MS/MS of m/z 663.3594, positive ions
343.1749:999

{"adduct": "[2M+Na]+", "neutral_mass": "320.1848", "formula": "C16H24N4O3", "instrument": "Bruker timsTOF Pro 2", "collision_energy": "40 eV", "ccs": "254.6"}
